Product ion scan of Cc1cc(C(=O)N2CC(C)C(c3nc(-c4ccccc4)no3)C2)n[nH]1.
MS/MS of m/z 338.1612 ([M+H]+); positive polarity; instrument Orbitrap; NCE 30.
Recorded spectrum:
84.081 9 C5H10N+
109.040 67 C5H5N2O+
112.076 9 C6H10NO+
127.050 100
220.108 3
230.129 24 C13H16N3O+
338.161 17 C18H20N5O2+
